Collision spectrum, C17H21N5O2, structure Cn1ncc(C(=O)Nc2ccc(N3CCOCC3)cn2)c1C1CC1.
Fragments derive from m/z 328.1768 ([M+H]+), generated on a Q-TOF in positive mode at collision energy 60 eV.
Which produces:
peak_list:
  77.0392: 5
  78.0343: 3
  79.0550: 2
  80.0501: 29
  92.0498: 7
  93.0453: 8
  93.0580: 12
  94.0659: 35
  95.0607: 5
  104.0504: 3
  105.0453: 34
  106.0530: 16
  119.0617: 5
  121.0768: 100
  123.0926: 5
  133.0779: 2
  149.0722: 11
  163.0874: 2
CCS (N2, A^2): 183.7
